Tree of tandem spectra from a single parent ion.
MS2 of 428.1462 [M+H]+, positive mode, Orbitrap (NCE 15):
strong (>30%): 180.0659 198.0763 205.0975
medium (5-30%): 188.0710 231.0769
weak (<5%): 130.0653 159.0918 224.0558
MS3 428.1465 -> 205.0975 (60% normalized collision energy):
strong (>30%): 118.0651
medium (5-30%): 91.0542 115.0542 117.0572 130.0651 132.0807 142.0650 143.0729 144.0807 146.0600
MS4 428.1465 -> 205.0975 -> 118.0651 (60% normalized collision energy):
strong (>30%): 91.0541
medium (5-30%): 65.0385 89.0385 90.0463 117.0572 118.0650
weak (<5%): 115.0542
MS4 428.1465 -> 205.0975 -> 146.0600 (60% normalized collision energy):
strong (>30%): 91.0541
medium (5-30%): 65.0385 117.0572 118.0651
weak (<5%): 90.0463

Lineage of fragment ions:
C21H22N3O7+ -(C10H9NO5)-> C11H13N2O2+ -(C3H5NO2)-> C8H8N+
C21H22N3O7+ -(C10H9NO5)-> C11H13N2O2+ -(C2H5NO)-> C9H8NO+
FORMULA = C21H21N3O7
SMILES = N(C(=O)Nc1cc(OC)c(OC)cc1C(=O)O)C(Cc1c[nH]c2ccccc12)C(=O)O
